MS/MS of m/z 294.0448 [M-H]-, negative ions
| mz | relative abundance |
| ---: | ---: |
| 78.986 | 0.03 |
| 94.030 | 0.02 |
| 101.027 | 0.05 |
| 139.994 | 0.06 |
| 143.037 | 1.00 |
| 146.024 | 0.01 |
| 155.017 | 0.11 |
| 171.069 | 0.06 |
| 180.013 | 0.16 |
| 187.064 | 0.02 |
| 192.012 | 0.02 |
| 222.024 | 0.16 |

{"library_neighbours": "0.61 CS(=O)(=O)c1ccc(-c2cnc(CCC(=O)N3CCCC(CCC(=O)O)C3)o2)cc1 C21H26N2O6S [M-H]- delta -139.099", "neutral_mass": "295.0514", "formula": "C13H13NO5S", "fragments": "222.024 C10H8NO3S-, 180.013 C8H6NO2S-, 171.069 C11H9NO-, 155.017 C7H7O2S-, 139.994 C6H4O2S-", "smiles": "CS(=O)(=O)c1ccc(-c2cnc(CCC(=O)O)o2)cc1", "instrument": "Bruker timsTOF Pro 2", "collision_energy": "40 eV"}
